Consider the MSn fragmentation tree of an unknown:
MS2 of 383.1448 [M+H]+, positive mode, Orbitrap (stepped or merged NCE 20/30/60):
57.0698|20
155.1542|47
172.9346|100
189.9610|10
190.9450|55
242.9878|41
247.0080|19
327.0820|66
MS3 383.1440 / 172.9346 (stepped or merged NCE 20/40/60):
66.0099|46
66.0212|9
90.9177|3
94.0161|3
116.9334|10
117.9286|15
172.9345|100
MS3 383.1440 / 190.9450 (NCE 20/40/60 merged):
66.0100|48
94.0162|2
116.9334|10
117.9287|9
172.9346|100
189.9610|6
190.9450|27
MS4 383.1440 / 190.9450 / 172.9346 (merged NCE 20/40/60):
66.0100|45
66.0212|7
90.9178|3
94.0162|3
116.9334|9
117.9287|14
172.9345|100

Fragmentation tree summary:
C17H28BrN4O+, minus C13H26N2 gives C4H2BrN2O+
Formula	C17H27BrN4O
Smiles	C(C)C(CC)CN(CCC#N)C(=O)c1nn(C(C)(C)C)cc1Br
